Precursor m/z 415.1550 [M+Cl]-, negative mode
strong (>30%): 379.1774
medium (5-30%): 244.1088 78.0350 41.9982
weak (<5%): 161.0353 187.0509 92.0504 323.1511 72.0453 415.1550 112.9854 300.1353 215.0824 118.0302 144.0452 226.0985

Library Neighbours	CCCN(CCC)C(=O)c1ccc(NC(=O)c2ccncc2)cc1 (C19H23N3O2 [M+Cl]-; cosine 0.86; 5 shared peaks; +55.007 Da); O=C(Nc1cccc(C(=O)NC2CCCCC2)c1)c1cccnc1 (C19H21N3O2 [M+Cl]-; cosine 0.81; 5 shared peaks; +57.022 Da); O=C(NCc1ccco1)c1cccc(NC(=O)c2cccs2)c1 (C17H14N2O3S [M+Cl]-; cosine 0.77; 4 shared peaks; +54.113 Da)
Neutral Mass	380.1848
Formula	C21H24N4O3
Fragments	379.1774 C21H23N4O3-, 244.1088 C13H14N3O2-, 161.0353 C8H5N2O2-, 78.0350 C5H4N-, 41.9982 CNO-
Smiles	CCC(=O)N1CCCN(C(=O)c2cccc(NC(=O)c3cccnc3)c2)CC1
Instrument	Orbitrap ID-X, MSn scans merged into one pseudo-MS2
Collision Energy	merged NCE 15/20/40/60
